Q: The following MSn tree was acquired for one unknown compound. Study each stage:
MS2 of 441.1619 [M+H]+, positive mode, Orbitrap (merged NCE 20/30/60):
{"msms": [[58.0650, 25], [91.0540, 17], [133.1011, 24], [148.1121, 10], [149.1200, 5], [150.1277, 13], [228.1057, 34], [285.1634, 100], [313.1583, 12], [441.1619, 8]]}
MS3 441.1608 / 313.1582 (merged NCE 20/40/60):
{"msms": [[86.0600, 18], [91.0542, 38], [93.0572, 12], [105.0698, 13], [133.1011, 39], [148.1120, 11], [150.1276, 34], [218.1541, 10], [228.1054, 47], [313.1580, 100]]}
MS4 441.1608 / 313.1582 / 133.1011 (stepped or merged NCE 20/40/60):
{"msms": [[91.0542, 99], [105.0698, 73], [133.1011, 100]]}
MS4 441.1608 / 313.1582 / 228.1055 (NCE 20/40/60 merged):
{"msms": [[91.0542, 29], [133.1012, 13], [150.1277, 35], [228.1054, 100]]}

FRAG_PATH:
C21H30ClN2O4S+, minus C6H5ClO gives C15H25N2O3S+, minus C5H12N2O3S gives C10H13+
C21H30ClN2O4S+, minus C6H5ClO gives C15H25N2O3S+, minus C4H7NO gives C11H18NO2S+
Q: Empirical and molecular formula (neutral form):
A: C21H29ClN2O4S
Q: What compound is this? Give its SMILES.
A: CC(C)(Oc1ccc(Cl)cc1)C(=O)NC1C2CC3CC1CC(NS(C)(=O)=O)(C3)C2
